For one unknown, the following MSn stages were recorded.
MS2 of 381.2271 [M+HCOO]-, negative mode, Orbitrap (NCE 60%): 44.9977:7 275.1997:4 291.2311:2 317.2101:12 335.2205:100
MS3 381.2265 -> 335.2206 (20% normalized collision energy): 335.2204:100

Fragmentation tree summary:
C21H33O6- -(CH2O2)-> C20H31O4-
1. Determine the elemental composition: C20H32O4
2. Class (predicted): Diterpenoids
3. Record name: Dihydroagathic acid
4. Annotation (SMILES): C=C1CCC2C(C)(C(=O)O)CCCC2(C)C1CCC(C)CC(=O)O
5. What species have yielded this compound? Pinus sylvestris, Pinus merkusii, Pinus nigra, Juniperus formosana, among others
